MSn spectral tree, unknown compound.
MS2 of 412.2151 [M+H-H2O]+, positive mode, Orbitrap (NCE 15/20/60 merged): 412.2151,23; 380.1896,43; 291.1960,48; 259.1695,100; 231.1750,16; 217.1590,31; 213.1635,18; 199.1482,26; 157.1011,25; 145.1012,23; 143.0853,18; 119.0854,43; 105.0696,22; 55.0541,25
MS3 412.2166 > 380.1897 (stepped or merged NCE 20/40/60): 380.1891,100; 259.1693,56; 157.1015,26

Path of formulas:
C21H34NO5S+ -(CH4O)-> C20H30NO4S+
Question: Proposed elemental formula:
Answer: C21H35NO6S
Question: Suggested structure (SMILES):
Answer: COC1C=CC(C)(O)C(SCC(N)C(=O)O)CC(=O)OC(C)C(C)CCC=C1C
